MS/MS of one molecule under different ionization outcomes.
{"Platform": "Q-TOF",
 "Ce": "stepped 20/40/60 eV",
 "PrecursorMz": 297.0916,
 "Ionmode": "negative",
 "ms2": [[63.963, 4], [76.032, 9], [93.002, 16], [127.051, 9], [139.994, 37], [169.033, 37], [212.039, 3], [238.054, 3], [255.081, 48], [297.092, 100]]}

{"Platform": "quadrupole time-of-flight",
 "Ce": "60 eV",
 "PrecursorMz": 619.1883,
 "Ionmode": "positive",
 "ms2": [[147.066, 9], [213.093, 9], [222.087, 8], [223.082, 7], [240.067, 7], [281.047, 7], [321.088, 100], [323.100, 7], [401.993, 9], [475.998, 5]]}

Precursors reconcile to 298.0989 from 297.0916 as [M-H]-, 298.0995 from 619.1883 as [2M+Na]+.
Q: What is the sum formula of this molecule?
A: C13H18N2O4S
Q: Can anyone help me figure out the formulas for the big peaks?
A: from the [M-H]- precursor, 255.081 C11H15N2O3S-, 169.033 C8H9O2S-, 139.994 C6H4O2S-, 93.002 C2H5O2S-, 76.032 C6H4-
Q: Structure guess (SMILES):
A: CCS(=O)(=O)c1ccc(C(=O)NCCNC(C)=O)cc1
